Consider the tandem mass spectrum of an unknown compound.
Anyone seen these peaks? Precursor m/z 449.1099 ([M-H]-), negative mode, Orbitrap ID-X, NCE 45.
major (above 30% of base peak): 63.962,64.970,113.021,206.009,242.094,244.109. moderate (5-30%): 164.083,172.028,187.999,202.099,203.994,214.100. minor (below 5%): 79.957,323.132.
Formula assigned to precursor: C20H19F2N4O4S-. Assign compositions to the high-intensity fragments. 244.109 C13H14N3O2-; 242.094 C13H12N3O2-; 206.009 C7H6F2NO2S-; 202.099 C11H12N3O-; 172.028 C9H4N2O2-; 113.021 C6H3F2-; 64.970 HO2S-; 63.962 O2S-. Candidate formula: C20H20F2N4O4S. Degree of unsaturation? 12. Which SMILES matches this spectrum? Cc1oc(-c2[nH]ncc2C(=O)N2CCCC2)cc1S(=O)(=O)NCc1cc(F)ccc1F. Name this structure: N-[(2,5-DIFLUOROPHENYL)METHYL]-2-METHYL-5-[4-(PYRROLIDINE-1-CARBONYL)-1H-PYRAZOL-5-YL]FURAN-3-SULFONAMIDE.
